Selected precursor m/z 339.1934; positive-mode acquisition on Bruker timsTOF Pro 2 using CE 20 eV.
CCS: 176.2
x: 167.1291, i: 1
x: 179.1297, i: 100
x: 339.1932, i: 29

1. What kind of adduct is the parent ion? [M+H]+
2. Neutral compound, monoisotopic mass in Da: 338.1855
3. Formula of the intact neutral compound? C18H22N6O
4. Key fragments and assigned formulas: 179.1297 C9H15N4+
5. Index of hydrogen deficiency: 11
6. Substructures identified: tertiary amine, benzene ring, piperidine
7. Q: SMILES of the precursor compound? Cc1nc(C2CCCN(CCc3nc(-c4ccccc4)no3)C2)n[nH]1
8. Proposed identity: 3-(5-methyl-1H-1,2,4-triazol-3-yl)-1-[2-(3-phenyl-1,2,4-oxadiazol-5-yl)ethyl]piperidine
